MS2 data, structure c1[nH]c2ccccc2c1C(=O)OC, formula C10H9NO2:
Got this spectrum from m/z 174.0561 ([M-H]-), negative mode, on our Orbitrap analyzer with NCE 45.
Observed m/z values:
Intense (over 30%): 142.0294 [C9H4NO-],65.9981 | Moderate (5 to 30%): 144.0451 [C9H6NO-],115.0424 [C8H5N-],174.0555 [C10H8NO2-],159.0319 [C9H5NO2-] | Faint (up to 5%): 114.0344 [C8H4N-],116.0503 [C8H6N-],131.0374 [C8H5NO-]
